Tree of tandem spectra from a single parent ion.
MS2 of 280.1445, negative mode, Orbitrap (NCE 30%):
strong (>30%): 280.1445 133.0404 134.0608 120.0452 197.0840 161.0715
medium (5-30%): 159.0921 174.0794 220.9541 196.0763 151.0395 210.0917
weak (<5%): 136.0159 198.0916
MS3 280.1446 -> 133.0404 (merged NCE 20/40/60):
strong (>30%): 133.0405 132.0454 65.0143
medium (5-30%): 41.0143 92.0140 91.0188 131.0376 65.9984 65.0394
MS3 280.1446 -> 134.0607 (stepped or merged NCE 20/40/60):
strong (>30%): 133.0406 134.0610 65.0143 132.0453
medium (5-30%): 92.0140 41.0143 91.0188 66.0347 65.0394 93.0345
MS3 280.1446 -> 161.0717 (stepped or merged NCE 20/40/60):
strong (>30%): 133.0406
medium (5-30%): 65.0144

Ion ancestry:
C17H18N3O- -(C8H9N)-> C9H9N2O-
adduct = [M-H]-
formula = C17H19N3O
class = Organonitrogen compounds / Amines
smiles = Cc1ccc(N(CC2=NCCN2)c2cccc(O)c2)cc1
name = phentolamine
